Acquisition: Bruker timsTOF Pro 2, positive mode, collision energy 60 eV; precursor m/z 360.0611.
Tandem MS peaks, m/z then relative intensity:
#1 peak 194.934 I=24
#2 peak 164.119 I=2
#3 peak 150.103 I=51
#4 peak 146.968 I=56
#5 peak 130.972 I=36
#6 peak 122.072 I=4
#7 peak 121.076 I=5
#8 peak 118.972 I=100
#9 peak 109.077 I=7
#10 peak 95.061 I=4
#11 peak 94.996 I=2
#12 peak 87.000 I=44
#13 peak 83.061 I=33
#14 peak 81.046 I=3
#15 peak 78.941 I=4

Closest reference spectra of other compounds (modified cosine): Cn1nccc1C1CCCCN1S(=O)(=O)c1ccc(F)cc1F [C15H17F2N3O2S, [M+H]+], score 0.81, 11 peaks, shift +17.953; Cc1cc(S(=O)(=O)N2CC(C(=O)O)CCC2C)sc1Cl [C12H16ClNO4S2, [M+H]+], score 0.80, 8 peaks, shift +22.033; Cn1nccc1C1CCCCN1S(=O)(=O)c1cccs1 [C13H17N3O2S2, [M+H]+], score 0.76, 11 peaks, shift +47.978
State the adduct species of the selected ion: [M+H]+
Provide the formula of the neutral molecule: C14H18ClN3O2S2
Structure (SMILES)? c1(Cl)sc(S(=O)(=O)N2CCCCC2c2ccnn2C)cc1C
Name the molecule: 1-[(5-chloro-4-methylthiophen-2-yl)sulfonyl]-2-(1-methyl-1H-pyrazol-5-yl)piperidine
